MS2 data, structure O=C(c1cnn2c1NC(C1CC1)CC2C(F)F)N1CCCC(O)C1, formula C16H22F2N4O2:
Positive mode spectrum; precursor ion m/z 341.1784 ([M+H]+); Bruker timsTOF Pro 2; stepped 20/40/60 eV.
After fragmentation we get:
**+++ >30%** 341.181 [C16H23F2N4O2+], 240.095 [C11H12F2N3O+]
**++ 5-30%** 162.067, 263.151 [C13H19N4O2+], 84.081 [C5H10N+], 102.092 [C5H12NO+]
**+ <5%** 120.056 [C6H6N3+], 109.045 [C7H6F+], 198.048 [C8H6F2N3O+], 111.061, 91.055 [C7H7+], 110.036, 180.078 [C8H10N3O2+]
